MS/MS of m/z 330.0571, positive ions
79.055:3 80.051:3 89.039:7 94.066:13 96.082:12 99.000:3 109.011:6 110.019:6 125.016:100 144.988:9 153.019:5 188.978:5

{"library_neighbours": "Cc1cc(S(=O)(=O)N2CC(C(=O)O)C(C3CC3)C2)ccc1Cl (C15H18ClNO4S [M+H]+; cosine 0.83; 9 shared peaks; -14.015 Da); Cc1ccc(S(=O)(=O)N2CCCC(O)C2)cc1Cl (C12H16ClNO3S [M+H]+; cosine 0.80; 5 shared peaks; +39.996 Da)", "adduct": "[M+H]+", "candidate_formulas": "C12H10ClF2N5O2 (+2.2 ppm), C14H16ClNO4S (+2.9 ppm), C7H15F3NO8P (+3.3 ppm), C15H11N3O4S (+8.5 ppm); 84 CHNOPSFCl formulas within 10 ppm", "formula": "C14H16ClNO4S", "smiles": "Cc1cc(Cl)ccc1S(=O)(=O)N1CC2CC1(C(=O)O)C2C", "instrument": "Bruker timsTOF Pro 2", "collision_energy": "40 eV", "ccs": "165.1"}
